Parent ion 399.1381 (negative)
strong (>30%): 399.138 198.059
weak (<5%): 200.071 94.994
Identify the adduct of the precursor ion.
[M-H]-
Exact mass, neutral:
400.1457
What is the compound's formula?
C21H24N2O4S
Can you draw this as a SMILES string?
CC(C)c1cccc(S(=O)(=O)NC(=O)CCC2Cc3ccccc3NC2=O)c1
MS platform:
Orbitrap ID-X
Which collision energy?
NCE 20%
